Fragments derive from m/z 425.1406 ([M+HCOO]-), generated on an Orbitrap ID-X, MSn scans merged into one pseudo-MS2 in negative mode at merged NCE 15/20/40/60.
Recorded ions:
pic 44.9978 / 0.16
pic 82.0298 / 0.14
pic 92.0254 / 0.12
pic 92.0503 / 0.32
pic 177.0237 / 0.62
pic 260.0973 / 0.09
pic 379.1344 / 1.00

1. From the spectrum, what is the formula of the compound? C19H20N6OS
2. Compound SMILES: O=C(CN1CCN(c2ccnc(-c3nccs3)n2)CC1)Nc1ccccc1
